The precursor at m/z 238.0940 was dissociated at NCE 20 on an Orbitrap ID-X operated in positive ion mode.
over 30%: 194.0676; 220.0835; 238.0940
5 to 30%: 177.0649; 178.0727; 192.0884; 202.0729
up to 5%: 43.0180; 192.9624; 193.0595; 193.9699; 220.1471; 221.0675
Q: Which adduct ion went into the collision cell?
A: [M+H]+
Q: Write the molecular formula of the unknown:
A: C9H11N5O3
Q: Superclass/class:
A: Pteridines and derivatives / Pterins and derivatives
Q: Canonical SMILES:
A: CC(O)C(O)c1cnc2[nH]c(N)nc(=O)c2n1
